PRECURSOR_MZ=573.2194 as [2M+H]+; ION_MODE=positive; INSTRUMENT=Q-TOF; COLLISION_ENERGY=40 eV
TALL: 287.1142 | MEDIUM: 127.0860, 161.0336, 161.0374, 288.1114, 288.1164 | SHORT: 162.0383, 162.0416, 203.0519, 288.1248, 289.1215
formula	C14H14N4O3
precursor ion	C28H29N8O6+
smiles	[nH]1c(=O)[nH]c2c(-c3nc(C4CCCOC4)no3)cccc12
